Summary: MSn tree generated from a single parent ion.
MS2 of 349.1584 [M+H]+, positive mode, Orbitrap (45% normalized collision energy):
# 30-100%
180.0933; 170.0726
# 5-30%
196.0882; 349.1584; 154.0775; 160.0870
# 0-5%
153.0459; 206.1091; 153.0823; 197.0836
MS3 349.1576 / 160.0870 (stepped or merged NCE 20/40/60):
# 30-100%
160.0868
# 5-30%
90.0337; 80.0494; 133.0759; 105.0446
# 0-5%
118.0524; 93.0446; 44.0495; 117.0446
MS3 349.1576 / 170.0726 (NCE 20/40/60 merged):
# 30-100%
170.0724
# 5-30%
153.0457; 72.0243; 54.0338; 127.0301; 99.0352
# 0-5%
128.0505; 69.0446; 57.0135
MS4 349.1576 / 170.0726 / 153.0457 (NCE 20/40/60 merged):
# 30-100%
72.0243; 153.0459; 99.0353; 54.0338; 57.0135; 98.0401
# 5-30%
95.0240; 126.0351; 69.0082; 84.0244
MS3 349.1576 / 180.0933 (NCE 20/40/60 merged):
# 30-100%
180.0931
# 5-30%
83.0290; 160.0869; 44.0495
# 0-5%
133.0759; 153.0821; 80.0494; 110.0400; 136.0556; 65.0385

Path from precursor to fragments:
C16H19F2N6O+, minus C7H9F2N3O gives C9H10N3+
C16H19F2N6O+, minus C9H10FN3 gives C7H9FN3O+, minus H3N gives C7H6FN2O+
C16H19F2N6O+, minus C7H8FN3O gives C9H11FN3+
1. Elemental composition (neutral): C16H18F2N6O
2. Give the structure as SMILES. Cc1nc(N2CCN(c3ncnc(C4CC4)c3F)CC2)[nH]c(=O)c1F
